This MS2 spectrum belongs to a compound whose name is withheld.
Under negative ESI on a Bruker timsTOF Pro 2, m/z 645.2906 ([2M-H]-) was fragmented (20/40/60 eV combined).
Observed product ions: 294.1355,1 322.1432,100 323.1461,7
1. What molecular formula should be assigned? C16H17N7O
2. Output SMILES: N(c1cccnn1)C1CCN(C(=O)c2ccc3[nH]nnc3c2)CC1
